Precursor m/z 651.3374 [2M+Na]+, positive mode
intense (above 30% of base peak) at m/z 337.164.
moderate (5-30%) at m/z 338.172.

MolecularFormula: C17H22N4O2
DBE: 9
Which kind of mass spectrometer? Bruker timsTOF Pro 2
Collision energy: 20 eV
